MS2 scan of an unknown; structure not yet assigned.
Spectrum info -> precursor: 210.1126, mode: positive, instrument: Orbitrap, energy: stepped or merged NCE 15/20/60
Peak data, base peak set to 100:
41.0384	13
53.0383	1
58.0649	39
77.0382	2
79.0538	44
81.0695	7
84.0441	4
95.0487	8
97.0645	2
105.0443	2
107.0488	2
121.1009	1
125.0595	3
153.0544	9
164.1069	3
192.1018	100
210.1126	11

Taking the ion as [M+H]+, the neutral mass is 210.1126 - 1.0073 = 209.1053 Da.
How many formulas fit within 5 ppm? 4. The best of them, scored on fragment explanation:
C11H15NO3 +0.6 ppm, 99%
C9H17F2NS +1.7 ppm, 29%
C6H16ClN5O +4.7 ppm, 63%
C8H16FNO4 -4.8 ppm, 22%
Checked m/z 164.1069 again - fits C10H14NO+ under C11H15NO3, nothing fits under C6H16ClN5O.
Chosen: C11H15NO3. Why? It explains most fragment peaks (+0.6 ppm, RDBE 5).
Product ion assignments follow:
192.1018 C11H14NO2+, loss of water (H2O)
153.0544 C8H9O3+, loss of C3H7N
79.0538 C6H7+, loss of C5H9NO3
58.0649 C3H8N+, loss of C8H8O3
41.0384 C3H5+, loss of C8H11NO3
Fragments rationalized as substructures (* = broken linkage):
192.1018 *C(=O)C1CC=CCC1C(=O)NC1CC1
153.0544 *C(=O)C1CC=CCC1C(=O)O
79.0538 *C1CC=CCC1*
58.0649 *NC1CC1
What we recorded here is 6-(cyclopropylcarbamoyl)cyclohex-3-ene-1-carboxylic Acid, with formula C11H15NO3 and SMILES O=C(O)C1CC=CCC1C(=O)NC1CC1.
